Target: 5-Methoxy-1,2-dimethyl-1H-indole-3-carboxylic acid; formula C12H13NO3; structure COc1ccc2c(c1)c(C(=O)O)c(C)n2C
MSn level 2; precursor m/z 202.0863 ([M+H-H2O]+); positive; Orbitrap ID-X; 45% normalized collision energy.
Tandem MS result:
> 30 %: 131.073 [C9H9N+], 159.067 [C10H9NO+], 187.062 [C11H9NO2+]
5–30 %: 130.065 [C9H8N+]
